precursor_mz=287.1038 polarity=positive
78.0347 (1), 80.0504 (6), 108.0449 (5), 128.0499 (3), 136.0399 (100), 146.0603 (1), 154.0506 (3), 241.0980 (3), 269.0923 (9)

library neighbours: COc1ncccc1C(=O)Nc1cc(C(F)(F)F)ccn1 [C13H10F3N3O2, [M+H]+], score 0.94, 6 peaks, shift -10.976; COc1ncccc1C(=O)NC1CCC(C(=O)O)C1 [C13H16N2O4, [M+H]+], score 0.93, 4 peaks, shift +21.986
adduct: [M+H]+
candidate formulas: C11H21F2O2PS (-0.9 ppm), C15H14N2O4 (+4.1 ppm), C10H12F2N6O2 (-8.6 ppm); 39 CHNOPSFCl formulas within 10 ppm
formula: C15H14N2O4
smiles: O=C(O)Cc1ccccc1NC(=O)c1coc(C2CC2)n1
name: 2-[2-(2-cyclopropyl-1,3-oxazole-4-amido)phenyl]acetic acid
instrument: Bruker timsTOF Pro 2
collision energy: 20/40/60 eV combined
ccs: 163.3
